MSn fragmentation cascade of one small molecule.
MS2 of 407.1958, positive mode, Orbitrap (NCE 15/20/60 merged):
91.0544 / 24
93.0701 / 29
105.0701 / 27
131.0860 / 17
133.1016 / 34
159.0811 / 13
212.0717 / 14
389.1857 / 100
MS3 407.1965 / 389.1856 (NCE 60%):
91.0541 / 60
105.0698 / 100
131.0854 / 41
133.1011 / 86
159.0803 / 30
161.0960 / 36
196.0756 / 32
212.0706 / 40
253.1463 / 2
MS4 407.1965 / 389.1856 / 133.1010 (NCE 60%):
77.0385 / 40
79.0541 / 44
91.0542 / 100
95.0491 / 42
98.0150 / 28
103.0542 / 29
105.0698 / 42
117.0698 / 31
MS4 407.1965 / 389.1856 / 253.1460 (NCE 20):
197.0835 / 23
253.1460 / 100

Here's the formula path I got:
C24H27N2O4+, minus H2O gives C24H25N2O3+, minus C14H12N2O3 gives C10H13+
C24H27N2O4+, minus H2O gives C24H25N2O3+, minus C7H6NO2 gives C17H19NO+
Precursor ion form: [M+H]+. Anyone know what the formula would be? C24H26N2O4. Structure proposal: NC(=O)c1cccc(Oc2ccc(NC(=O)C34CC5CC(CC(O)(C5)C3)C4)cc2)c1.
